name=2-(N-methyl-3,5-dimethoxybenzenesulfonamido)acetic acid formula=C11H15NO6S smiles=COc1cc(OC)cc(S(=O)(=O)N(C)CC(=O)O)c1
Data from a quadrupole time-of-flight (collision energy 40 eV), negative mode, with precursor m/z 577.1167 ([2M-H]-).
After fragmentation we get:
S (>30%)	201.0225 [C8H9O4S-], 288.0560 [C11H14NO6S-]
M (5-30%)	137.0602 [C8H9O2-], 202.0318
W (<5%)	64.9700 [HO2S-], 137.0654
Collision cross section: 224.2
